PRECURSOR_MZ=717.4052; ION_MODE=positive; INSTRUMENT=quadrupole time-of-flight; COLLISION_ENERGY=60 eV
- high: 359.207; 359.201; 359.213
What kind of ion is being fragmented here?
[2M+H]+
MolecularFormula:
C19H26N4O3
